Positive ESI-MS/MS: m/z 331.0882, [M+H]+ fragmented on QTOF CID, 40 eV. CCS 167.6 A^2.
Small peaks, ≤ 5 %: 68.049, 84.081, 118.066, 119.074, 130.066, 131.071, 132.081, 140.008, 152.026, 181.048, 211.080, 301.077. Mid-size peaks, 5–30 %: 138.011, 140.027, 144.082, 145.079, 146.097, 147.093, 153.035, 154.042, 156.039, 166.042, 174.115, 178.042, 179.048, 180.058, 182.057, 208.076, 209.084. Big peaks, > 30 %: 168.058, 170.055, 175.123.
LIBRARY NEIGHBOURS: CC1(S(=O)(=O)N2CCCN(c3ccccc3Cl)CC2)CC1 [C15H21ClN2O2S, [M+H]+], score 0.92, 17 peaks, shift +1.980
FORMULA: C14H19ClN2O3S
FRAGMENTS: 175.123 C11H15N2+, 168.058 C9H11ClN+, 154.042 C8H9ClN+
SMILES: C1CN(c2ccccc2Cl)CCN(S(=O)(=O)C2COC2)C1
NAME: 1-(2-chlorophenyl)-4-(oxetane-3-sulfonyl)-1,4-diazepane
